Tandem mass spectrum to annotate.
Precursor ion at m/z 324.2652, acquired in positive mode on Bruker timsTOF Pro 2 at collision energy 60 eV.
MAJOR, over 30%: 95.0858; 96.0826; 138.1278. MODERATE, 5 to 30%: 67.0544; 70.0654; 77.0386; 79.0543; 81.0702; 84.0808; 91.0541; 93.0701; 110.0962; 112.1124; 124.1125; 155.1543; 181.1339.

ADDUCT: [M+H]+
FORMULA: C18H33N3O2
SMILES: CCOC1CC(CCNC(=O)N2CCCC23CCN(C)CC3)C1
NAME: N-[2-(3-ethoxycyclobutyl)ethyl]-8-methyl-1,8-diazaspiro[4.5]decane-1-carboxamide
